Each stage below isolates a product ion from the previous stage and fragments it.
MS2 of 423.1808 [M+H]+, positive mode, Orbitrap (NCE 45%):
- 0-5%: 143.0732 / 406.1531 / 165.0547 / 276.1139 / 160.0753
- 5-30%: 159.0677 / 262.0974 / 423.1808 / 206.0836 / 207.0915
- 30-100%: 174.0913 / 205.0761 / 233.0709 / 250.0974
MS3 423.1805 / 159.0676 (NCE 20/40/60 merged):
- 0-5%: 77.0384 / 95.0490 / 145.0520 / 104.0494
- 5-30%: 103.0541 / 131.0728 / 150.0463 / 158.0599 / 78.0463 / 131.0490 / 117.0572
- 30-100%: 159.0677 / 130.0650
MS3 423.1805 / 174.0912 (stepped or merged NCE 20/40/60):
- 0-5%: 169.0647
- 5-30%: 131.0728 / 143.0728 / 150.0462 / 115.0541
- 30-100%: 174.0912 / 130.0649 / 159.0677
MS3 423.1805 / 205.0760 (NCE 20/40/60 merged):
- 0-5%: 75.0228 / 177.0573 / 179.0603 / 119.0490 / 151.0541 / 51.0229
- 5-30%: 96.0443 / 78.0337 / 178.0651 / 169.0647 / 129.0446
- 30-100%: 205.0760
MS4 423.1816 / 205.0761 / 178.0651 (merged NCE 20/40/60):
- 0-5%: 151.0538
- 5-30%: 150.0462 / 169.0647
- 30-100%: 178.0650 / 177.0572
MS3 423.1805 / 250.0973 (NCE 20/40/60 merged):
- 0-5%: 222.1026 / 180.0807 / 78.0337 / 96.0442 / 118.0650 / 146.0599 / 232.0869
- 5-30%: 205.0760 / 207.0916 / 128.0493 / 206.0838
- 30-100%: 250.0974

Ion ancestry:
C26H23N4O2+, minus C16H14N3O gives C10H9NO+
C26H23N4O2+, minus C15H11N3O gives C11H12NO+
C26H23N4O2+, minus C12H14N2O2 gives C14H9N2+, minus CHN gives C13H8N+
C26H23N4O2+, minus C11H11NO gives C15H12N3O+
Q: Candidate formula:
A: C26H22N4O2
Q: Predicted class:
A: Organoheterocyclic compounds > Quinolines and derivatives
Q: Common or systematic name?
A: N-[2-(5-METHOXY-1H-INDOL-3-YL)ETHYL]-2-(PYRIDIN-2-YL)QUINOLINE-4-CARBOXAMIDE
Q: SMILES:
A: COc1ccc2[nH]cc(CCNC(=O)c3cc(-c4ccccn4)nc4ccccc34)c2c1
